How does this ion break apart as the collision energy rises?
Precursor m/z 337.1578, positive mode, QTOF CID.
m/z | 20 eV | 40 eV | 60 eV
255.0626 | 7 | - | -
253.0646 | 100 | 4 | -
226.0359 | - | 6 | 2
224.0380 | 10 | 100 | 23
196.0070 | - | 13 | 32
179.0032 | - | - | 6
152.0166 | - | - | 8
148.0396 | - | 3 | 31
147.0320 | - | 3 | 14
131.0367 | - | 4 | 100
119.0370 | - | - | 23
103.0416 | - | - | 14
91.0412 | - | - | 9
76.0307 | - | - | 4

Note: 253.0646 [C11H13N2O3S+] is the top peak at low CE, replaced by 131.0367 [C8H5NO+] once the energy is high.
{"adduct": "[M+H]+", "fragments": "253.0646 C11H13N2O3S+, 224.0380 C10H10NO3S+, 196.0070 C8H6NO3S+, 131.0367 C8H5NO+, 119.0370 C7H5NO+, 103.0416 C7H5N+", "formula": "C17H24N2O3S", "smiles": "CCS(=O)(=O)c1ccc2oc(CN3CC(C)(C)C3(C)C)nc2c1", "name": "5-(ethanesulfonyl)-2-[(2,2,3,3-tetramethylazetidin-1-yl)methyl]-1,3-benzoxazole"}
